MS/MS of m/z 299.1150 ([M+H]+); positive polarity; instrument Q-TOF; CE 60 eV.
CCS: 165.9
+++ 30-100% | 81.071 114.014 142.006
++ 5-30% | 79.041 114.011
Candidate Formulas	C13H19N2O4P (-1.7 ppm), C14H19ClN2O3 (-2.3 ppm), C15H22O2S2 (+5.4 ppm), C10H14F4N4O2 (+8.2 ppm); 38 CHNOPSFCl formulas within 10 ppm
Formula	C14H19ClN2O3
Name	3-[1-(4-chloro-1-methyl-1H-pyrrole-2-carbonyl)piperidin-3-yl]propanoic acid
Smiles	Cn1cc(Cl)cc1C(=O)N1CCCC(CCC(=O)O)C1
